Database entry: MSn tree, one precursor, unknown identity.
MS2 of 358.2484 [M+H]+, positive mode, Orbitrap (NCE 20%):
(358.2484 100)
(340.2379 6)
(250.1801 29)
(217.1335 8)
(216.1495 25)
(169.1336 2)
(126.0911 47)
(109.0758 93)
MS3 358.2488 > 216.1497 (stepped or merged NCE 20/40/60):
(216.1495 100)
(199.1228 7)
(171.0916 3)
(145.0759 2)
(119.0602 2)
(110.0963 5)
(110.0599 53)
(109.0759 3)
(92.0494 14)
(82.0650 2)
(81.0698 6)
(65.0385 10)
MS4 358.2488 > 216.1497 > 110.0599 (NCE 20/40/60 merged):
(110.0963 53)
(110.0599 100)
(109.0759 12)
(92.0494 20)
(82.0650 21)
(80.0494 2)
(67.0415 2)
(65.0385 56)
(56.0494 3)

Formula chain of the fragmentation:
C21H32N3O2+ -(C8H14O2)-> C13H18N3+
Formula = C21H31N3O2
Smiles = O=C(CC1CCCCC1)NC1CCC(C(=O)NCc2ccccn2)CC1
Name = 4-(2-cyclohexylacetamido)-N-[(pyridin-2-yl)methyl]cyclohexane-1-carboxamide
